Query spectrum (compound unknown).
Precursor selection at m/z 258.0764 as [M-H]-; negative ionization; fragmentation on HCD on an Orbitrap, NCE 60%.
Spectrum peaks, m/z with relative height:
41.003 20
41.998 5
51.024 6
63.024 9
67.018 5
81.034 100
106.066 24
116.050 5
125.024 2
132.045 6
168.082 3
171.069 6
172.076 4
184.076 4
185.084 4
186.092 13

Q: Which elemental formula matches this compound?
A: C14H13NO4
Q: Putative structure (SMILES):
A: O=C(Nc1c(C)cccc1C(=O)O)c1ccoc1C
